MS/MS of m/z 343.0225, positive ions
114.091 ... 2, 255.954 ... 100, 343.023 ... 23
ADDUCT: [M+H]+
FORMULA: C12H15BrN4OS
SMILES: Brc1cc2ncnc(NCCN3CCOCC3)c2s1
INSTRUMENT: Orbitrap ID-X
COLLISION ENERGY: 20% (normalized)
